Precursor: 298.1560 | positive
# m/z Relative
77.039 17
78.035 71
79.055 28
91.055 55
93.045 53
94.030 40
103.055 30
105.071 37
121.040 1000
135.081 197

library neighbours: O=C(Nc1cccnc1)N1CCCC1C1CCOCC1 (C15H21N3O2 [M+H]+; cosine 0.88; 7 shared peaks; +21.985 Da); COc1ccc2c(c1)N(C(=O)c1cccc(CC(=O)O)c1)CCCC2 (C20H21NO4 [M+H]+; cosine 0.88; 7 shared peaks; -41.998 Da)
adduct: [M+H]+
formula: C17H19N3O2
smiles: COc1ccc2c(c1)CCCN(C(=O)Nc1cccnc1)C2
instrument: Bruker timsTOF Pro 2
collision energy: 60 eV
ccs: 174.3
